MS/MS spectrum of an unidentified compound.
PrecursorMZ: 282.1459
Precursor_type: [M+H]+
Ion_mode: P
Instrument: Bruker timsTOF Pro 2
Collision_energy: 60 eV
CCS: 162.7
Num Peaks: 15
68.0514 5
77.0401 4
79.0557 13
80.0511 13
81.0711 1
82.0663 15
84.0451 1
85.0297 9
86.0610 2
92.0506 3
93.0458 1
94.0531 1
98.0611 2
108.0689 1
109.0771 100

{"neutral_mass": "281.1376", "precursor_ion": "C13H20N3O4+", "fragments": "109.0771 C6H9N2+, 92.0506 C6H6N+, 85.0297 C4H5O2+, 82.0663 C5H8N+, 80.0511 C5H6N+, 68.0514 C4H6N+", "formula": "C13H19N3O4", "smiles": "Cc1cc(C)n(CC(=O)N2CCOC(CC(=O)O)C2)n1"}
